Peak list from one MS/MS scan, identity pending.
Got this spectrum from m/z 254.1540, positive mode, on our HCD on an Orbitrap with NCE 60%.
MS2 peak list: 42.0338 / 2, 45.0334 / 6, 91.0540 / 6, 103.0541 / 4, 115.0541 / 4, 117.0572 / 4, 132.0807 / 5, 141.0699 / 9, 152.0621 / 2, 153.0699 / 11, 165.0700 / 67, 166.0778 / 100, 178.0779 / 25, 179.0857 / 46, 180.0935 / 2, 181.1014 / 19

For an [M+H]+ ion, the uncharged species has mass 254.1540 - 1.0073 = 253.1467 Da.
5 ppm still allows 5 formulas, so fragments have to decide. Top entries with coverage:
C17H19NO +0.2 ppm, 100%
C9H21ClFN5 -0.9 ppm, 1%
C7H17F2N7O +1.8 ppm, 98%
C9H23N3O3S +2.8 ppm, 2%
C14H20FNO2 -4.3 ppm, 9%
The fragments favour C17H19NO (+0.2 ppm; RDBE 9).
Annotated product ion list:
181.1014 C14H13+, loss of C3H7NO
179.0857 C14H11+, loss of C3H9NO
178.0779 C14H10+, loss of C3H10NO
166.0778 C13H10+, loss of C4H10NO
165.0700 C13H9+, loss of C4H11NO
153.0699 C12H9+, loss of C5H11NO
141.0699 C11H9+, loss of C6H11NO
91.0540 C7H7+, loss of C10H13NO; benzyl/tropylium
45.0334 C2H5O+, loss of C15H15N
Class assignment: Organic nitrogen compounds > Organonitrogen compounds > Amines
Output: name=Nefopam; formula=C17H19NO; smiles=CN1CCOC(c2ccccc2)c2ccccc2C1
